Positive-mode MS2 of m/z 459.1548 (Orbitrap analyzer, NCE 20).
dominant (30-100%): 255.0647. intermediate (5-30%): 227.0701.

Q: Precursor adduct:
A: [M+H]+
Q: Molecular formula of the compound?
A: C26H22N2O6
Q: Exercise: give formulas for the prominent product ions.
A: 255.0647 C15H11O4+, 227.0701 C14H11O3+
Q: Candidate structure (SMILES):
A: c1(C)c(CC(=O)NC(Cc2c[nH]c3ccccc23)C(=O)O)c(=O)oc2cc3occ(C)c3cc12
Q: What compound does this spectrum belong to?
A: EiM07-29544
